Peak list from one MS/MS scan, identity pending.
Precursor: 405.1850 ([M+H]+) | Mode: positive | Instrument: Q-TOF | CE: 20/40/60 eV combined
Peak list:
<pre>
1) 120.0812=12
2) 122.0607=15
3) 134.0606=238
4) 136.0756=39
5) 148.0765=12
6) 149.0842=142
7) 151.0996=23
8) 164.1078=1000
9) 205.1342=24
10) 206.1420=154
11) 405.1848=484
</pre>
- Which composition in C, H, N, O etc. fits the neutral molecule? C21H28N2O4S
- Tentative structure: CCOc1ccccc1N1CCN(S(=O)(=O)c2cc(C)c(C)cc2OC)CC1
